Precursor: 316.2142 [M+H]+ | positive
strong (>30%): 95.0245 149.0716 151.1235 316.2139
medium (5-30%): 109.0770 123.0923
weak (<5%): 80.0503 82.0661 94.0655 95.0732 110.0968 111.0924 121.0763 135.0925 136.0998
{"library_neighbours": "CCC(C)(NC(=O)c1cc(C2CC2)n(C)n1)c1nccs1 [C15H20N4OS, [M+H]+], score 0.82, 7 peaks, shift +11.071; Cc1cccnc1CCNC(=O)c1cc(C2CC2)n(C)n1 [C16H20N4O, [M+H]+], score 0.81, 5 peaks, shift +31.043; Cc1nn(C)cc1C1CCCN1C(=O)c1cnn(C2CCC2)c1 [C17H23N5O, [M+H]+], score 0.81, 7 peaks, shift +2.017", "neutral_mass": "315.2059", "formula": "C17H25N5O", "fragments": "151.1235 C9H15N2+; 149.0716 C8H9N2O+; 136.0998 C8H12N2+; 123.0923 C7H11N2+; 111.0924 C6H11N2+; 109.0770 C6H9N2+; 95.0245 C4H3N2O+; 94.0655 C6H8N+", "groups": "amide, pyrazole", "smiles": "Cc1nn(C)c(C)c1CC(C)NC(=O)c1cnn(C2CCC2)c1", "instrument": "Bruker timsTOF Pro 2", "collision_energy": "20/40/60 eV combined", "ccs": "181.2"}
